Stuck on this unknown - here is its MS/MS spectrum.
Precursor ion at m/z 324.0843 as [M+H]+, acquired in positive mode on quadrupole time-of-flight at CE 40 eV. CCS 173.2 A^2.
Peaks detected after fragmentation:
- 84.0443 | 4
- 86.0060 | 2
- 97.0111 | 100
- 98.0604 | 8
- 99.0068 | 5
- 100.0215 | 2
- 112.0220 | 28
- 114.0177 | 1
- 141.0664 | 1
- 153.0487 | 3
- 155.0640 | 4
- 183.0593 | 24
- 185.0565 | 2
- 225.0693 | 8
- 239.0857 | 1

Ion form [M+H]+; neutral M computed as 324.0843 - 1.0073 = 323.0770.
Elemental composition C14H17N3O2S2 (+2.5 ppm, RDBE 8), picked from 72 formulas within 10 ppm.
My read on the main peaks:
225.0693 C10H13N2O2S+, loss of C4H5NS
183.0593 C8H11N2OS+, loss of C6H7NOS
155.0640 C7H11N2S+, loss of C7H7NO2S
112.0220 C5H6NS+, loss of C9H12N2O2S
98.0604 C5H8NO+, loss of C9H10N2OS2
97.0111 C5H5S+, loss of C9H13N3O2S
84.0443 C4H6NO+, loss of C10H12N2OS2
Rough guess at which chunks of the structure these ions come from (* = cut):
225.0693 *CN(CCO*)CC(=O)NCc1cccs1
183.0593 *CN1CCOC(c2nccs2)C1
112.0220 *NCc1cccs1
98.0604 *CN1CCOC(*)C1
Matched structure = 2-[2-(1,3-thiazol-2-yl)morpholin-4-yl]-N-[(thiophen-2-yl)methyl]acetamide, C14H17N3O2S2, O=C(CN1CCOC(c2nccs2)C1)NCc1cccs1
